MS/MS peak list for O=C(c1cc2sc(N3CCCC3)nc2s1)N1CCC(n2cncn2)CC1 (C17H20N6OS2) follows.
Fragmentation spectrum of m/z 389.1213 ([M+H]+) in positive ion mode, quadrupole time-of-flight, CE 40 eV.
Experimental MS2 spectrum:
237.016 / 100 [C10H9N2OS2+], 209.021 / 22, 239.012 / 11, 114.038 / 3, 211.016 / 3
